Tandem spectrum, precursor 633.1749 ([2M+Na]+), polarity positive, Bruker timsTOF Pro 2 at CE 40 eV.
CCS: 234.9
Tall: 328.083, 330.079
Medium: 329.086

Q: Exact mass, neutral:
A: 305.0931
Q: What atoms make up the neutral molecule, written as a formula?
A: C15H16ClN3O2
Q: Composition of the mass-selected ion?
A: C30H32Cl2N6NaO4+
